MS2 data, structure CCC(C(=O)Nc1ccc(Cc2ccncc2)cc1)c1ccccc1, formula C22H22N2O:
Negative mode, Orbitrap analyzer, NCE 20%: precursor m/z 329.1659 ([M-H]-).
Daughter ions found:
tall, over 30%: 329.166 [C22H21N2O-]. medium, 5 to 30%: 117.070 [C9H9-]	209.071 [C13H9N2O-]. short, up to 5%: 119.086 [C9H11-].
